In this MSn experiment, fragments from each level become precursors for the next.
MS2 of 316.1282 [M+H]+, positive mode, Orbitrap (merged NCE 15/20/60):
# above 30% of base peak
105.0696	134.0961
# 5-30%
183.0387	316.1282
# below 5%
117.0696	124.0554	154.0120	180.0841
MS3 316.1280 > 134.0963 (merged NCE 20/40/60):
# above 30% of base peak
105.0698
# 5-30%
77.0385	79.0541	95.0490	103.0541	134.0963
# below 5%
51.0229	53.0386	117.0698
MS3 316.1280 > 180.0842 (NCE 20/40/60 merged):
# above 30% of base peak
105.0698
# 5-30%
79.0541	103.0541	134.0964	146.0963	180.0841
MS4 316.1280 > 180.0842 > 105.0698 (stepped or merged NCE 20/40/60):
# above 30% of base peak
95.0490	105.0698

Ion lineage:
C17H19FN3S+ -(C8H7FN2S)-> C9H12N+
FORMULA: C17H18FN3S
SMILES: Fc1ccc(N2CN(CCc3ccccc3)CNC2=S)cc1
NAME: 1-(4-fluorophenyl)-5-(2-phenylethyl)-1,3,5-triazinane-2-thione
